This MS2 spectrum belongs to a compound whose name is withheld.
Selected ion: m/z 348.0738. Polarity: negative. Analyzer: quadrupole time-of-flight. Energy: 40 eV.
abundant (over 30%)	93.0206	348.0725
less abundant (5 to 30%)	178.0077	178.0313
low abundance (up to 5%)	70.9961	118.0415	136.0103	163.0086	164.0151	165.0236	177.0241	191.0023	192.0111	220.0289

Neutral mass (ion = [M-H]-): 348.0738 + 1.0073 = 349.0811 Da.
Of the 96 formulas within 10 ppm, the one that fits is C15H13F2N5OS (+0.5 ppm, RDBE 11).
Product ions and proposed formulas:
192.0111 C7H4N4OS-, loss of C8H8F2N
178.0077 C7H4N3OS-, loss of C8H8F2N2
177.0241 C7H5N4S-, loss of C8H7F2NO
165.0236 C6H5N4S-, loss of C9H7F2NO
163.0086 C6H3N4S-, loss of C9H9F2NO
Best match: Cc1nc(-c2nnc[nH]2)sc1C(=O)N(C)Cc1ccc(F)c(F)c1 [C15H13F2N5OS]
